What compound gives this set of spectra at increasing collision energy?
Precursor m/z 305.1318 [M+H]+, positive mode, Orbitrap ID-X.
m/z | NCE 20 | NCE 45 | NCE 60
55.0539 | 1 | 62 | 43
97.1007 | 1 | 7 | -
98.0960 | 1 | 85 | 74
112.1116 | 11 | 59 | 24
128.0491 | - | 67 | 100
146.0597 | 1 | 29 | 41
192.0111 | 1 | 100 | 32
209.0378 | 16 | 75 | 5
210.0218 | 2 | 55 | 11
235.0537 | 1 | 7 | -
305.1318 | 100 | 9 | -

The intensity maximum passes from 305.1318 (C16H21N2O2S+) at low energy to 128.0491 (C9H6N+) at high energy.
Assigned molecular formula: C16H20N2O2S
Proper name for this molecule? 8-[(2,6-dimethyl-1-piperidinyl)sulfonyl]quinoline
Inferred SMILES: CC1CCCC(C)N1S(=O)(=O)c1cccc2cccnc12
